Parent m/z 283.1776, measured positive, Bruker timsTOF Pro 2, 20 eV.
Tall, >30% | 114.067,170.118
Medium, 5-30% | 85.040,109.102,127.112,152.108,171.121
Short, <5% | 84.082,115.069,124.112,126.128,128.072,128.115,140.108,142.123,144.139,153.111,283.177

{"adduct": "[M+H]+", "precursor_ion": "C13H23N4O3+", "fragments": "170.118 C9H16NO2+; 152.108 C9H14NO+; 114.067 C4H8N3O+", "formula": "C13H22N4O3", "rdbe": "5", "smiles": "Cc1noc(CNC(=O)NCCCC2CCCCO2)n1"}
